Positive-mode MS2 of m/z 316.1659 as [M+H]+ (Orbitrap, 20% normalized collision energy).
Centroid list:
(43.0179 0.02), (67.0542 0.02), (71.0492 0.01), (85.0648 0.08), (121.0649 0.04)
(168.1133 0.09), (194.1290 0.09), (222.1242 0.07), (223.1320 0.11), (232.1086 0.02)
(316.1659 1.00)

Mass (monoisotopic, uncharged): 315.1583. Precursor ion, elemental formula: C17H22N3O3+. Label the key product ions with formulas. 222.1242 C11H16N3O2+; 194.1290 C10H16N3O+; 168.1133 C8H14N3O+; 121.0649 C8H9O+; 85.0648 C5H9O+. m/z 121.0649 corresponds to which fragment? C8H9O+. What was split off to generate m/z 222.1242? C6H6O. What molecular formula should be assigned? C17H21N3O3. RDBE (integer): 9. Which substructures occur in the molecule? amide; benzene ring; pyrazole. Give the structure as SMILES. CC(Oc1ccccc1)C(=O)Nc1cnn(CC2CCCO2)c1.
